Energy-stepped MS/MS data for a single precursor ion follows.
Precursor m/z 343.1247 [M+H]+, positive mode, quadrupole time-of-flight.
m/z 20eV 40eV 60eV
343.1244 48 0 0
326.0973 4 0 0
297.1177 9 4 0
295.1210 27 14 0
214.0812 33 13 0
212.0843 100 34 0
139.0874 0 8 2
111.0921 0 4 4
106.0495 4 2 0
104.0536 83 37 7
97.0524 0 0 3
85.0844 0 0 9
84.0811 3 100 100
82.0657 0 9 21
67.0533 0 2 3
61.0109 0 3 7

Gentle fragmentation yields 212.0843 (C11H15ClNO+) as the main ion, while stronger fragmentation makes 84.0811 (C5H10N+) the main ion.
FRAGMENTS	295.1210 C15H20ClN2O2+, 212.0843 C11H15ClNO+, 104.0536 C4H10NS+, 84.0811 C5H10N+, 82.0657 C5H8N+
FORMULA	C16H23ClN2O2S
SMILES	C1CN(C(=O)C(N)CCSC)CCC1Oc1ccccc1Cl
